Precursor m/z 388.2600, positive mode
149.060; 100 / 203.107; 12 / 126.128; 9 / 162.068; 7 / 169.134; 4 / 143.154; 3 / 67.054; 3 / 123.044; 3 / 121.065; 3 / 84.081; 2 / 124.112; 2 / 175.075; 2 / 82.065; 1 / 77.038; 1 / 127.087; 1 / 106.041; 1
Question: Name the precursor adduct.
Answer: [M+H]+
Question: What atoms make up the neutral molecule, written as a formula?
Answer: C22H33N3O3
Question: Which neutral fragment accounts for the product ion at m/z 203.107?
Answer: C9H19N3O
Question: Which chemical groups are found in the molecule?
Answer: tertiary amine, urea, benzene ring, pyrrolidine
Question: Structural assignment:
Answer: CCCN1CCC(CNC(=O)NC2(c3ccc4c(c3)OCCO4)CCCC2)C1
Question: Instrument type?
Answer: Bruker timsTOF Pro 2
Question: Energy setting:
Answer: 60 eV
Question: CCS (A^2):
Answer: 194.2
